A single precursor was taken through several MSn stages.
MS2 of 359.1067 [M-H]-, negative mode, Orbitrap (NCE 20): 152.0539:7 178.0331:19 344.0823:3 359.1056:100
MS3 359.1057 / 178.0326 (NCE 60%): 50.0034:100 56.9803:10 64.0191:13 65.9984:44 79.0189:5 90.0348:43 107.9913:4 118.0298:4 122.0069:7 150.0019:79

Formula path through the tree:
C18H19N2O4S-, minus C9H11NO3 gives C9H8NOS-
Formula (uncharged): C18H20N2O4S. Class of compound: Methoxybenzenes. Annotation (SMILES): c1cc(C(=O)Nc2sc3c(c2C(N)=O)CCCC3)cc(OC)c1OC.
